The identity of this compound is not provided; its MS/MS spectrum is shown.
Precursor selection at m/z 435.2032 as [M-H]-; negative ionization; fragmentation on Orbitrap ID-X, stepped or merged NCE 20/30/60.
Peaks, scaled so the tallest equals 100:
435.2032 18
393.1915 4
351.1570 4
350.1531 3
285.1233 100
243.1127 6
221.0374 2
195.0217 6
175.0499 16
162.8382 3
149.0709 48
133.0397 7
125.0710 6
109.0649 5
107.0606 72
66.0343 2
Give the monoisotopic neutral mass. 436.2111. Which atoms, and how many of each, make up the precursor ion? C24H27N4O4-. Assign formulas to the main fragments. 393.1915 C22H25N4O3-; 285.1233 C16H17N2O3-; 243.1127 C14H15N2O2-; 175.0499 C9H7N2O2-; 149.0709 C8H9N2O-; 133.0397 C7H5N2O-; 109.0649 C7H9O-; 107.0606 C6H7N2-. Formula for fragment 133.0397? C7H5N2O-. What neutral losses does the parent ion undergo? C2H2O (ketene) to 393.1915. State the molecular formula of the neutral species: C24H28N4O4. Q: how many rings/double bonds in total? 13. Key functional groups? amide; benzene ring. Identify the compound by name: N,N'-bis[3-(acetylamino)phenyl]cyclohexane-1,4-dicarboxamide. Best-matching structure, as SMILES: O=C(Nc1cccc(NC(C)=O)c1)C1CCC(C(=O)Nc2cccc(NC(C)=O)c2)CC1.
